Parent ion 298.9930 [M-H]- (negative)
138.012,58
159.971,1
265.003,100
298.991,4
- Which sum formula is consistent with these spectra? C11H10Cl2N4S
- Proposed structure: c1(Cl)ccc(Cl)c(NC2Nc3cc(C)nn3S2)c1
- Identify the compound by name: N-(2,5-dichlorophenyl)-6-methyl-1,2-dihydropyrazolo[1,5-b][1,2,4]thiadiazol-2-amine
- MS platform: Orbitrap ID-X
- CE: NCE 15
